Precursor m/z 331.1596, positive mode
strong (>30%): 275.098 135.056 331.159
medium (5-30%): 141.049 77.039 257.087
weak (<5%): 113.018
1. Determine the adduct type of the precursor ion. [M+H]+
2. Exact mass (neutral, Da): 330.1514
3. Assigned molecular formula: C17H22N4OS
4. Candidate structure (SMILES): CC(C)(C)n1nc(C(=O)Nc2nc(C3CC3)cs2)cc1C1CC1
5. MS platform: Bruker timsTOF Pro 2
6. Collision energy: 20/40/60 eV combined
7. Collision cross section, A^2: 184.8
